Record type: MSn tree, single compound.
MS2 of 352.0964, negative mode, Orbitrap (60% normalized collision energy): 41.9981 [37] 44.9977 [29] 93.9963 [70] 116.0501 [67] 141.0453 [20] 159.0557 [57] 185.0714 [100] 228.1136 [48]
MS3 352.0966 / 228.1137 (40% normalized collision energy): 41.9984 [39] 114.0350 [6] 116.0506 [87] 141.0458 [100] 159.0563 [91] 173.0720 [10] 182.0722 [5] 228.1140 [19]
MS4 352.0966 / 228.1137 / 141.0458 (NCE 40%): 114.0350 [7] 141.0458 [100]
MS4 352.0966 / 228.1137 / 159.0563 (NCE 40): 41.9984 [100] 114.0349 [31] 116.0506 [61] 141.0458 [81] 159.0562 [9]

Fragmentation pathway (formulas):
C15H18N3O5S-, minus C2H4O4S gives C13H14N3O-, minus C4H9NO gives C9H5N2-
C15H18N3O5S-, minus C2H4O4S gives C13H14N3O-, minus C4H7N gives C9H7N2O-
Q: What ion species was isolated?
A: [M+HCOO]-
Q: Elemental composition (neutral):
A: C14H17N3O3S
Q: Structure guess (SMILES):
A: CS(=O)(=O)N1CCN(C(=O)c2cccc3cc[nH]c23)CC1
